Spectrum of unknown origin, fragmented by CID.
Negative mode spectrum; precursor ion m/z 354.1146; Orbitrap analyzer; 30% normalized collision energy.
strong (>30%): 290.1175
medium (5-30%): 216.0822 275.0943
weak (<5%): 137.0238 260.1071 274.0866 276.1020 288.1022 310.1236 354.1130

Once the [M-H]- adduct is accounted for, M = 354.1146 + 1.0073 = 355.1219 Da.
Only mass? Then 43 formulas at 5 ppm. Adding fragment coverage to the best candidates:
C20H18FNO4 -0.3 ppm, 100%
C10H16F3N7O4 +0.8 ppm, 100%
C23H17NO3 +2.9 ppm, 100%
C15H18F5NO3 +3.4 ppm, 100%
Fragments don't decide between C20H18FNO4 and C23H17NO3 here. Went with C20H18FNO4 (-0.3 ppm, RDBE 12).
Assigned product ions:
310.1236 C19H17FNO2-, loss of carbon dioxide (CO2)
290.1175 C19H16NO2-, loss of CHFO2
288.1022 C19H14NO2-, loss of CH3FO2
276.1020 C18H14NO2-, loss of C2H3FO2
275.0943 C18H13NO2-, loss of C2H4FO2
What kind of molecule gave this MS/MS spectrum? Benzenoids > Benzene and substituted derivatives > Biphenyls and derivatives
Conclusion: Vidofludimus, C20H18FNO4, COc1cccc(-c2ccc(NC(=O)C3=C(C(=O)O)CCC3)c(F)c2)c1.
